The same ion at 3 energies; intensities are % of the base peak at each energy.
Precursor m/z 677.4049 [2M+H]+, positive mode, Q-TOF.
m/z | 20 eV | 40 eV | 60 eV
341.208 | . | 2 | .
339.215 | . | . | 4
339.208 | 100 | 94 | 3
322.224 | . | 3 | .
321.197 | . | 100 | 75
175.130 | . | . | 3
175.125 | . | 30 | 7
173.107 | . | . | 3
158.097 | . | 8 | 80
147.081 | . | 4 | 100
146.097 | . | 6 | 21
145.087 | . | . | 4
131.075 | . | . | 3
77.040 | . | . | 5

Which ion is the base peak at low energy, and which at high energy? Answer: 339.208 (C21H27N2O2+) and 147.081 (C10H11O+), respectively.
For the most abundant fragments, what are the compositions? 339.208 C21H27N2O2+, 321.197 C21H25N2O+, 175.125 C11H15N2+, 158.097 C11H12N+, 147.081 C10H11O+, 146.097 C10H12N+
What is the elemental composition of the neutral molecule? C21H26N2O2
Enter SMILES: CC(C)c1ccc(C(=O)N2CCC(O)(Cc3ccccn3)CC2)cc1
